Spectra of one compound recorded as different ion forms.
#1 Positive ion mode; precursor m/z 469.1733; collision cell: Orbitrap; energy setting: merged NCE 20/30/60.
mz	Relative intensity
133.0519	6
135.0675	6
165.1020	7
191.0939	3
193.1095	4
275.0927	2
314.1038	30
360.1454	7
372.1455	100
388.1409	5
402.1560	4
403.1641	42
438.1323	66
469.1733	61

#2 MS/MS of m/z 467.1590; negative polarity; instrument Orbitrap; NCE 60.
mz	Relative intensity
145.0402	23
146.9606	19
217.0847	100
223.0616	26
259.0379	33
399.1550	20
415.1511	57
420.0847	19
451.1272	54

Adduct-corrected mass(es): 468.1660 from 469.1733 as [M+H]+; 468.1663 from 467.1590 as [M-H]-.
formula	C23H25ClN6O3
fragments	from the [M+H]+ precursor, 438.1323 C22H21ClN5O3+; 372.1455 C21H18N5O2+; 360.1454 C20H18N5O2+; 314.1038 C18H12N5O+; 165.1020 C9H13N2O+
smiles	CNC(=O)c1ccccc1Nc1nc(Nc2ccc(N3CCOCC3)cc2OC)ncc1Cl
